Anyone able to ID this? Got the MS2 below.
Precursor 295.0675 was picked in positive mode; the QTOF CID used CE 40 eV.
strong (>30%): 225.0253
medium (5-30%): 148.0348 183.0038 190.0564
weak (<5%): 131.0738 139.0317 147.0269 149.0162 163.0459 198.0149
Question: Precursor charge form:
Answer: [M+H]+
Question: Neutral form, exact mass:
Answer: 294.0594
Question: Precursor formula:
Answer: C14H16ClN2OS+
Question: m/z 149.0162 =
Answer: C7H5N2S+
Question: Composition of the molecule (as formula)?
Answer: C14H15ClN2OS
Question: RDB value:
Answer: 8
Question: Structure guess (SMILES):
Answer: Cc1sc(NC(=O)C(C)C)nc1-c1ccc(Cl)cc1
Question: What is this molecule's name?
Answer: N-[4-(4-chlorophenyl)-5-methyl-1,3-thiazol-2-yl]-2-methylpropanamide
